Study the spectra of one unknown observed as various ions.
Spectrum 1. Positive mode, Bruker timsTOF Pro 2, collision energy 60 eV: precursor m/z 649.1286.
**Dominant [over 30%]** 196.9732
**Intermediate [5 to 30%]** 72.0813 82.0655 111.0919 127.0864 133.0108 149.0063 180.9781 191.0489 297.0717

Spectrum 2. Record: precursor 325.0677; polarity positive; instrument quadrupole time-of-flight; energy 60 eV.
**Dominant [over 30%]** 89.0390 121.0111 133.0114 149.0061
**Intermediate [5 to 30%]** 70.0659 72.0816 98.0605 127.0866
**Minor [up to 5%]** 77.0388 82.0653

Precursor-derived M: 324.0607 from 649.1286 as [2M+H]+, 324.0604 from 325.0677 as [M+H]+.
What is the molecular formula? C14H16N2O3S2
What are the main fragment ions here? from the [M+H]+ precursor, 133.0114 C8H5S+, 127.0866 C6H11N2O+, 98.0605 C5H8NO+, 72.0816 C4H10N+, 70.0659 C4H8N+
Write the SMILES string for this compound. O=C1CN(S(=O)(=O)c2csc3ccccc23)C(C)(C)CN1
